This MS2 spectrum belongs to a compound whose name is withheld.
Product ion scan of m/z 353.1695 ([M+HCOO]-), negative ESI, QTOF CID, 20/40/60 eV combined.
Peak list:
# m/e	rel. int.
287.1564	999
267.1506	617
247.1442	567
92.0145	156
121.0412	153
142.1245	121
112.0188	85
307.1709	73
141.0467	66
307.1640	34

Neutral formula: C14H23F3N2O2. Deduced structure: CC(CC(=O)N1CC(C(N)=O)C(C(F)(F)F)C1)C(C)(C)C. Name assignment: (3S,4S)-4-(trifluoromethyl)-1-(3,4,4-trimethylpentanoyl)pyrrolidine-3-carboxamide.
